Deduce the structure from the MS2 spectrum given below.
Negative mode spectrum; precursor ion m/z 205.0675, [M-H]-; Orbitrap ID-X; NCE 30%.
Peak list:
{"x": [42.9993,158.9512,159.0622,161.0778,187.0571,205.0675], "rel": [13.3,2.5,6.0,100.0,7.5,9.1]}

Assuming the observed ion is [M-H]-, M is 205.0675 + 1.0073 = 206.0748 Da.
The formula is C10H11BO4 (-1.3 ppm, RDBE 6).
Here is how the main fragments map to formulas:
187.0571 C10H8BO3-, loss of water (H2O)
161.0778 C9H10BO2-, loss of carbon dioxide (CO2)
159.0622 C9H8BO2-, loss of formic acid (or H2O + CO) (CH2O2)
42.9993 BO2-, loss of C10H10O2
Cleaved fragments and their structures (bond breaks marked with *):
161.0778 *CCc1cccc2c1B(O)OC2
159.0622 *CCc1cccc2c1B(O)OC2
Annotation: c1cc(CCC(=O)O)c2c(c1)COB2O, C10H11BO4
